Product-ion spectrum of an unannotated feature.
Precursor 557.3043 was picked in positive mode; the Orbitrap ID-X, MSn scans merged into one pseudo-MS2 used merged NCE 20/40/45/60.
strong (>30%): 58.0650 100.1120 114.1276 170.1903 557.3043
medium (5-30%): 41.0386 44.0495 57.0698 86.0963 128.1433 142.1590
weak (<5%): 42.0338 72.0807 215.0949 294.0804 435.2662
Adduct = [M+H]+
Neutral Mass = 556.2971
Precursor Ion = C31H45N2O5S+
Fragments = 170.1903 C11H24N+, 142.1590 C9H20N+, 128.1433 C8H18N+, 114.1276 C7H16N+, 100.1120 C6H14N+, 86.0963 C5H12N+, 57.0698 C4H9+, 41.0386 C3H5+
Diagnostic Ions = 57.0698 = butyl cation
Formula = C31H44N2O5S
Rdbe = 11
Class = Organooxygen compounds / Carbonyl compounds
Groups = ketone; tertiary amine; aniline nitrogen; sulfonamide; benzene ring; furan
Smiles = CCCCc1oc2ccc(NS(C)(=O)=O)cc2c1C(=O)c1ccc(OCCCN(CCCC)CCCC)cc1
Name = Dronedarone
